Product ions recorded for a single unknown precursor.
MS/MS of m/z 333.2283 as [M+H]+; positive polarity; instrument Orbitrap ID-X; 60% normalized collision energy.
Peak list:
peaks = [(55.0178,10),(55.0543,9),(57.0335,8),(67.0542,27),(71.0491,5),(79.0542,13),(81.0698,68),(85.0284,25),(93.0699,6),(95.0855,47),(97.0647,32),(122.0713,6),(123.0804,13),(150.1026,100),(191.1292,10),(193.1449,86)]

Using [M+H]+, the arithmetic 333.2283 - 1.0073 gives 332.2210 Da for M.
For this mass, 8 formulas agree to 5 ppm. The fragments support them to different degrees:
C18H28N4O2 -0.6 ppm, 100%
C11H28N10S -2.7 ppm, 78%
C17H32O6 +3.4 ppm, 50%
C11H25FN10O +4.0 ppm, 92%
C15H29FN4O3 -4.0 ppm, 57%
With C18H28N4O2, the peak at m/z 85.0284 becomes C4H5O2+; with C11H25FN10O it stays unassigned.
Result: C18H28N4O2 explains the most MS/MS signal at -0.6 ppm, RDBE 7.
Taking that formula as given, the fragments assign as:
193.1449 C10H17N4+, loss of C8H12O2
150.1026 C8H12N3+, loss of C10H17NO2
97.0647 C6H9O+, loss of C12H20N4O
95.0855 C7H11+, loss of C11H18N4O2
81.0698 C6H9+, loss of C12H20N4O2
The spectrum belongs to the C18H28N4O2 compound O=C(CCC1CCCCO1)N1CCN(c2cc(C3CC3)[nH]n2)CC1.
